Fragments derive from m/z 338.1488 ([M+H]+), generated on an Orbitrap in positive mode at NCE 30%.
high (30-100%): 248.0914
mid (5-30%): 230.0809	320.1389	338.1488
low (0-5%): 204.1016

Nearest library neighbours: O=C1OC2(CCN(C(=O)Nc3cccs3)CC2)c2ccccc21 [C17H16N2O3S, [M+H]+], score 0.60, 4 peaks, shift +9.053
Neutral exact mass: 337.1426
What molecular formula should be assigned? C19H19N3O3
Fragment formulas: 320.1389 C19H18N3O2+, 230.0809 C13H12NO3+
Groups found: amide; methoxy; benzene ring; pyridine
Title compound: 1-ethyl-6-methoxy-4-oxo-N-(pyridin-2-ylmethyl)-1,4-dihydroquinoline-3-carboxamide
Elucidated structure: CCn1cc(C(=O)NCc2ccccn2)c(=O)c2cc(OC)ccc21
